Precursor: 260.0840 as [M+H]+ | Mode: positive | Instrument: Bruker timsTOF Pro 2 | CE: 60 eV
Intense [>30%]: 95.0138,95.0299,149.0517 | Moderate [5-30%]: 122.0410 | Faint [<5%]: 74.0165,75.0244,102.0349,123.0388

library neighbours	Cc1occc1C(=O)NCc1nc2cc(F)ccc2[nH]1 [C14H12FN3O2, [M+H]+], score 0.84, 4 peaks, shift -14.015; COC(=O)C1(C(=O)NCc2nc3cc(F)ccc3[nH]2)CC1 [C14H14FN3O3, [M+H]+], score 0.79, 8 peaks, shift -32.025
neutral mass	259.0757
formula	C13H10FN3O2
fragments	149.0517 C8H6FN2+; 95.0138 C5H3O2+
groups	amide, benzene ring, furan, imidazole, aryl fluoride
smiles	O=C(NCc1nc2cc(F)ccc2[nH]1)c1ccoc1
name	N-[(5-fluoro-1H-1,3-benzodiazol-2-yl)methyl]furan-3-carboxamide
